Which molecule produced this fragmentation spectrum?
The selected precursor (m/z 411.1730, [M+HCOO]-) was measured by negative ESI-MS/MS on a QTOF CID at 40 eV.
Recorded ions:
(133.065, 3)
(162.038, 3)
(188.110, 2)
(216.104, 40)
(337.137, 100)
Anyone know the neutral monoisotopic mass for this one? 366.1744
Main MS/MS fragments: 337.137 C20H18FN2O2-, 162.038 C9H5FNO-
From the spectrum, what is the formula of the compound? C22H23FN2O2
Structural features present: amide, lactam, benzene ring, aryl fluoride
Which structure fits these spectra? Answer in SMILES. O=C(NC1(c2ccc(F)cc2)CCC1)c1cccc(CN2CCCC2=O)c1
Assigned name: N-[1-(4-fluorophenyl)cyclobutyl]-3-[(2-oxopyrrolidin-1-yl)methyl]benzamide
